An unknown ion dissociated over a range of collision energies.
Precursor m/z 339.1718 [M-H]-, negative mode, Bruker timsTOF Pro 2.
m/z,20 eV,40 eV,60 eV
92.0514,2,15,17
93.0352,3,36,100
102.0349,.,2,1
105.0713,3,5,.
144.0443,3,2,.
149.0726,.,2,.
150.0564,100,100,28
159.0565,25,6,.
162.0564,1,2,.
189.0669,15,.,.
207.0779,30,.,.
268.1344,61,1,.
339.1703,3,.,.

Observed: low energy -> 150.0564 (C8H8NO2-) base peak; high energy -> 93.0352 (C6H5O-) base peak.
Best-fit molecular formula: C20H24N2O3
What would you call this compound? N-methyl-2-({[1-(2-methylphenyl)propan-2-yl]carbamoyl}methoxy)benzamide
Resolved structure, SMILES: CNC(=O)c1ccccc1OCC(=O)NC(C)Cc1ccccc1C
